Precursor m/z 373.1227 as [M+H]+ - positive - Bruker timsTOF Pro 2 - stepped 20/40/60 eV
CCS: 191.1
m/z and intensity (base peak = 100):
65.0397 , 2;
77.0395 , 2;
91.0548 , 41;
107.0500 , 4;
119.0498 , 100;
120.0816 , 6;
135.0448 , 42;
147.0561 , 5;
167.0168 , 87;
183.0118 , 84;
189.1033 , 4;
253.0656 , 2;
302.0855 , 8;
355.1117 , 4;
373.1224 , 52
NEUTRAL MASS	372.1144
PRECURSOR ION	C19H21N2O4S+
FRAGMENTS	302.0855 C16H16NO3S+; 183.0118 C8H7O3S+; 167.0168 C8H7O2S+; 119.0498 C8H7O+; 91.0548 C7H7+
DIAGNOSTIC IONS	91.0548 = benzyl/tropylium, 77.0395 = phenyl
FORMULA	C19H20N2O4S
RDBE	11
GROUPS	lactam, sulfonamide, benzene ring
SMILES	c1cc2c(cc1S(=O)(=O)NC1CCN(c3ccc(C)cc3)C1=O)CCO2
